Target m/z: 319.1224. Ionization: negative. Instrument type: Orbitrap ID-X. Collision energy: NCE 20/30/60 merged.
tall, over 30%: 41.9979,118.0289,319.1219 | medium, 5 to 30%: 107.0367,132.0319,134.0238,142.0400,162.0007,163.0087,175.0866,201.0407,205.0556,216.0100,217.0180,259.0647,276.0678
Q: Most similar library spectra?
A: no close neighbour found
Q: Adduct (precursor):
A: [M-H]-
Q: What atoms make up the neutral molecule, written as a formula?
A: C15H20N4O2S
Q: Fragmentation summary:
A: 276.0678 C12H12N4O2S-, 259.0647 C12H11N4OS-, 217.0180 C9H5N4OS-, 201.0407 C9H5N4O2-, 41.9979 CNO-
Q: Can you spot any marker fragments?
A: 41.9979 = cyanate
Q: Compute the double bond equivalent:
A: 8
Q: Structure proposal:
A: CCCSc1n[nH]c(=O)nc1Nc1ccccc1OC(C)C
Q: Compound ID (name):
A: 5-(2-isopropoxyanilino)-6-(propylsulfanyl)-1,2,4-triazin-3(2H)-one
